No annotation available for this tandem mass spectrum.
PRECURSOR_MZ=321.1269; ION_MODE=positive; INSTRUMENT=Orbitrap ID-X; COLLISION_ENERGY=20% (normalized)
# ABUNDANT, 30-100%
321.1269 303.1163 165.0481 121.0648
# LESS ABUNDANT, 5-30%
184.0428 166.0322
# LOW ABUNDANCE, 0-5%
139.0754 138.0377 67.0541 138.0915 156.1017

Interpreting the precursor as [M+H]+ gives M = 321.1269 - 1.0073, i.e. 320.1196 Da.
Searched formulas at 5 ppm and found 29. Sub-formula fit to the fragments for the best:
C14H14F2N6O -0.3 ppm, 71%
C16H20N2O3S +0.5 ppm, 99%
C9H20N8OS2 -1.6 ppm, 91%
C15H22ClFO4 +1.7 ppm, 89%
The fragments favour C16H20N2O3S (+0.5 ppm; RDBE 8).
Subformula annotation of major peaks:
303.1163 C16H19N2O2S+, loss of water (H2O)
166.0322 C8H8NOS+, loss of C8H13NO2
165.0481 C8H9N2S+, loss of C8H12O3
139.0754 C8H11O2+, loss of C8H10N2OS
121.0648 C8H9O+, loss of C8H12N2O2S
Fragment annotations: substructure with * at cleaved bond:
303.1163 *C(=O)C1C2CCC(C2)C1NC(=O)Cc1csc(C2CC2)n1
166.0322 *C(=O)Cc1csc(C2CC2)n1
139.0754 *C1C2CCC(C2)C1C(=O)O
121.0648 *C(=O)C1C2CCC(C2)C1*
Result: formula C16H20N2O3S, SMILES O=C(Cc1csc(C2CC2)n1)NC1C2CCC(C2)C1C(=O)O
Because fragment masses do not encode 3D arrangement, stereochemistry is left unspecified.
